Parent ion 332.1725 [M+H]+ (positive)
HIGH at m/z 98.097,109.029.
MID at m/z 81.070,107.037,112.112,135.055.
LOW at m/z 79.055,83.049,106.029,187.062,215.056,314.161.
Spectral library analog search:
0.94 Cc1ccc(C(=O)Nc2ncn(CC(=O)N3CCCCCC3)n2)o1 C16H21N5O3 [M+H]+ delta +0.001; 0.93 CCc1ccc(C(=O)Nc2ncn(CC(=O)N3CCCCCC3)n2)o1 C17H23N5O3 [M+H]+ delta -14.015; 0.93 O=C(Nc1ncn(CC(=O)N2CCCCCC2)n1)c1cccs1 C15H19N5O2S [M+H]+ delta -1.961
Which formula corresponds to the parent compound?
C16H21N5O3
Which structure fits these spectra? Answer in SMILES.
Cc1ccoc1C(=O)Nc1ncn(CC(=O)N2CCCCCC2)n1
MS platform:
Bruker timsTOF Pro 2
Which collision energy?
60 eV
Collision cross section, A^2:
184.4
